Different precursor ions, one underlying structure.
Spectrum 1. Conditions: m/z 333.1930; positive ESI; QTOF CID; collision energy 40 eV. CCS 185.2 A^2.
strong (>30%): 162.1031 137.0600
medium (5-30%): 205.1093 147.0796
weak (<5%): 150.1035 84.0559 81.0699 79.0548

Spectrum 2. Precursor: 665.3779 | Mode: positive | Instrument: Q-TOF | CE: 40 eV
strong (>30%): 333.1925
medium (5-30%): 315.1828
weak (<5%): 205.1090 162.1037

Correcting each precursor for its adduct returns 332.1857 from 333.1930 as [M+H]+, 332.1853 from 665.3779 as [2M+H]+.
formula	C17H24N4O3
fragments	from the [2M+H]+ precursor, 333.1925 C17H25N4O3+, 315.1828 C17H23N4O2+, 205.1090 C10H13N4O+
smiles	CCc1oc(C(=O)NCC2CC(c3nncn3C)CC2O)cc1C
